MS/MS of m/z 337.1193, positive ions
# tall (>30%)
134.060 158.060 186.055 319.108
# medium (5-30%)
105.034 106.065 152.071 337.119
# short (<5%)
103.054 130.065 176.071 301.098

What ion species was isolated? [M+H]+
Give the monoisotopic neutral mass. 336.1110
Neutral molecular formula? C19H16N2O4
What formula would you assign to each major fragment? 319.108 C19H15N2O3+, 186.055 C11H8NO2+, 134.060 C8H8NO+
Write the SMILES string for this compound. Cc1c(NC(=O)Cc2cc(-c3ccccc3)on2)cccc1C(=O)O
Annotated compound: 2-methyl-3-[2-(5-phenyl-1,2-oxazol-3-yl)acetamido]benzoic acid
MS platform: Bruker timsTOF Pro 2
Which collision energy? 20 eV
CCS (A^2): 185.3
